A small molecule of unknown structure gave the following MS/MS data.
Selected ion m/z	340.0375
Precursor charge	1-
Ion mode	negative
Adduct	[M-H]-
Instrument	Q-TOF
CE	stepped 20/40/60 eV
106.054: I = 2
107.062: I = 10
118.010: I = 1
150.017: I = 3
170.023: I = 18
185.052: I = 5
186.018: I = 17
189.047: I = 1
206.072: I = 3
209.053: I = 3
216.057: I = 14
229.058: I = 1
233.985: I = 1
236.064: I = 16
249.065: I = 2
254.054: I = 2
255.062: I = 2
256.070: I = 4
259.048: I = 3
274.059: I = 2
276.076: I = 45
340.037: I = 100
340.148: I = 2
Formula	C14H10F3N3O2S
Smiles	Cc1cnccc1NS(=O)(=O)c1ccc(C#N)c(C(F)(F)F)c1
Name	4-cyano-N-(3-methylpyridin-4-yl)-3-(trifluoromethyl)benzene-1-sulfonamide
